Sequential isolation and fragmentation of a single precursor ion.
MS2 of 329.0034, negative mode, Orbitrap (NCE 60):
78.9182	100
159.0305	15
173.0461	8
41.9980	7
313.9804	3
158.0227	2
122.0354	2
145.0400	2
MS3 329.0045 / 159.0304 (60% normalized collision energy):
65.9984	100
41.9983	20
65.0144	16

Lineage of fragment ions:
C14H10BrN4O-, minus C7H7Br gives C7H3N4O-
What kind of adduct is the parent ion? [M-H]-
Write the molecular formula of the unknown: C14H11BrN4O
SMILES: Cc1cc2ncc(NC(=O)c3cccc(Br)c3)cn2n1
